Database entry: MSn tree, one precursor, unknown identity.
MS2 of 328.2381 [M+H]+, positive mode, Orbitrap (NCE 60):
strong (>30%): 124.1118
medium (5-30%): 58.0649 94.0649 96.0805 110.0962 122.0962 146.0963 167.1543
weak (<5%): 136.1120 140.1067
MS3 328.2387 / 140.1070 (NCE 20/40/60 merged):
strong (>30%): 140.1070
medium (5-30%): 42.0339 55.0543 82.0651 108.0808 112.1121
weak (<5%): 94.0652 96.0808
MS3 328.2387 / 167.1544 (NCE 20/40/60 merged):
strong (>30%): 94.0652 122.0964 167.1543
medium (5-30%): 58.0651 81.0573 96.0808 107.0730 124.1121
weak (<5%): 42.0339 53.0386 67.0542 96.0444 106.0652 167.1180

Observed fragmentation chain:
C20H30N3O+, minus C12H16N2 gives C8H14NO+
C20H30N3O+, minus C10H11NO gives C10H19N2+
{"formula": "C20H29N3O", "smiles": "CN1CCCC2(CCN(CC(=O)Nc3ccc4c(c3)CCC4)C2)C1"}
